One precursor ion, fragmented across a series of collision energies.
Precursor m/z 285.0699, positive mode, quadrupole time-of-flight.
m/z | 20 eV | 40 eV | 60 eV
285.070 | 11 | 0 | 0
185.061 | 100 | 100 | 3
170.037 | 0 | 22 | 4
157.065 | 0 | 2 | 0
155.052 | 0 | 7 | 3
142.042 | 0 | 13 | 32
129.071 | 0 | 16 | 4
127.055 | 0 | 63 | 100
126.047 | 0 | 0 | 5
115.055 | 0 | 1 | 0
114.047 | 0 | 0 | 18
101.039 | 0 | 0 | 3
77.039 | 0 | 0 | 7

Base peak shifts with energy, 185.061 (C12H9O2+) first, then 127.055 (C10H7+) at the top of the ramp.
{"adduct": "[M+H]+", "fragments": "185.061 C12H9O2+; 170.037 C11H6O2+; 142.042 C10H6O+; 129.071 C10H9+; 127.055 C10H7+; 114.047 C9H6+", "formula": "C15H12N2O2S", "smiles": "COc1cc2ccccc2cc1C(=O)Nc1nccs1"}
